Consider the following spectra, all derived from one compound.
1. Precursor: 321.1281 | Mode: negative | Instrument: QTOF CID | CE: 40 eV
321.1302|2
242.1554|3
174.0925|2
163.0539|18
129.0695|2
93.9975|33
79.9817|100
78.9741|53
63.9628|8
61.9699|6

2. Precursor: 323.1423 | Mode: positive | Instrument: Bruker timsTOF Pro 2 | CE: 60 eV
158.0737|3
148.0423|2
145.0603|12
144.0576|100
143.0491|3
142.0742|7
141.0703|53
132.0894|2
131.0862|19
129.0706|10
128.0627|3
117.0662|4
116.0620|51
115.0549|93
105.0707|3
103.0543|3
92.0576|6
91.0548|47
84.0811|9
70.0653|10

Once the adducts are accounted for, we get 322.1354 from 321.1281 as [M-H]-, 322.1350 from 323.1423 as [M+H]+.
FORMULA	C16H22N2O3S
FRAGMENTS	from the [M-H]- precursor, 163.0539 C5H11N2O2S-; 93.9975 CH4NO2S-; 79.9817 H2NO2S-; 78.9741 HNO2S-; 63.9628 O2S-
SMILES	Cc1ccccc1C1CC1C(=O)N1CCCC1CS(N)(=O)=O
NAME	{1-[2-(2-methylphenyl)cyclopropanecarbonyl]pyrrolidin-2-yl}methanesulfonamide
